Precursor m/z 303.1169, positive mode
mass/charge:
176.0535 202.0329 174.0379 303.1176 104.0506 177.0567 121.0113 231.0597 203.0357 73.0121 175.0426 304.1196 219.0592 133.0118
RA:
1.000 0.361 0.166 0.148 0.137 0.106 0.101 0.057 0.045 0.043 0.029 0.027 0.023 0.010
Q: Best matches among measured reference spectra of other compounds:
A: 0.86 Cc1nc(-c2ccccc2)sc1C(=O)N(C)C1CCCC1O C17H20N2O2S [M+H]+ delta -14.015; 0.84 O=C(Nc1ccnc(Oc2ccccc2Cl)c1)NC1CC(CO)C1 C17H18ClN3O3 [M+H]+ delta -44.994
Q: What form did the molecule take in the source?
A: [M+H]+
Q: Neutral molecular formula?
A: C16H18N2O2S
Q: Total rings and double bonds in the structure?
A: 9
Q: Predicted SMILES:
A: O1CCC(CNC(=O)c2sc(-c3ccccc3)nc2C)C1
Q: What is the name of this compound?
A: 4-methyl-N-[(oxolan-3-yl)methyl]-2-phenyl-1,3-thiazole-5-carboxamide
Q: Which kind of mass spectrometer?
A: Bruker timsTOF Pro 2
Q: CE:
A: 40 eV
Q: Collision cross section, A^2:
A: 173.5
